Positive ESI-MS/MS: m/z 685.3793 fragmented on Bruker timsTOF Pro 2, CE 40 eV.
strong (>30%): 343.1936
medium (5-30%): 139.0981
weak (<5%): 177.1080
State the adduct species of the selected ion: [2M+H]+. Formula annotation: C19H23FN4O. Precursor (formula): C38H47F2N8O2+. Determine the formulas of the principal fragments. 139.0981 C6H11N4+. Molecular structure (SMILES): O=C(NCc1nncn1C1CC1)C1(c2cccc(F)c2)CCCCC1.
